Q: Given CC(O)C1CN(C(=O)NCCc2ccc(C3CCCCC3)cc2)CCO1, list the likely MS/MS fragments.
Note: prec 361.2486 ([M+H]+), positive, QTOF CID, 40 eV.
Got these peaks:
Tall (30-100%): 114.0917	132.1024. Medium (5-30%): 148.0763	187.1490. Short (0-5%): 86.0964	96.0804	105.0701	119.0864.
